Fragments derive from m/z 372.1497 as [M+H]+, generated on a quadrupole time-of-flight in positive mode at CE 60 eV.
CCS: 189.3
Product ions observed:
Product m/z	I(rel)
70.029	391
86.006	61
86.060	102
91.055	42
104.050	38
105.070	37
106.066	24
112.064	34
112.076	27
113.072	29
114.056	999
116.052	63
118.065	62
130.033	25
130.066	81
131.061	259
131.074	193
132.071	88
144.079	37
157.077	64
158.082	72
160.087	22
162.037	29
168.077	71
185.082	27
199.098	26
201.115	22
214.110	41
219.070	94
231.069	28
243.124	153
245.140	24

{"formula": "C18H21N5O2S", "smiles": "n1(-c2ccccc2C)c(SCC(=O)NCC#C)nnc1N1CCOCC1"}
